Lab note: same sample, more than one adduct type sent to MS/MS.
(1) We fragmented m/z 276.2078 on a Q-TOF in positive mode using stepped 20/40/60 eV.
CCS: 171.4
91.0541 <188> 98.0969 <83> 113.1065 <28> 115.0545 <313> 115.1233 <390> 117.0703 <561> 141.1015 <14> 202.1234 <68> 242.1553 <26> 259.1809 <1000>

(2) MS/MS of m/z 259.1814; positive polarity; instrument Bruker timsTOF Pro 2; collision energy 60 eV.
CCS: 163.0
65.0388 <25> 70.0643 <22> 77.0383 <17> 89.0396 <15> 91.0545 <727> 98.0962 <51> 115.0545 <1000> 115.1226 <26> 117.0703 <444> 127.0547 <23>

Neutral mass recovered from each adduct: 275.2005 from 276.2078 as [M+H]+, 275.2007 from 259.1814 as [M+H-NH3]+.
Question: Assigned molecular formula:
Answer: C16H25N3O
Question: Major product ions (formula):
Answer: from the [M+H]+ precursor, 259.1809 C16H23N2O+, 117.0703 C9H9+, 115.1233 C6H15N2+, 115.0545 C9H7+, 91.0541 C7H7+
Question: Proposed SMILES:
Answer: C(CC(N)c1ccccc1)C(=O)N1CC(C)NC(C)C1
Question: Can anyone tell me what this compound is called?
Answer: 4-amino-1-(3,5-dimethylpiperazin-1-yl)-4-phenylbutan-1-one
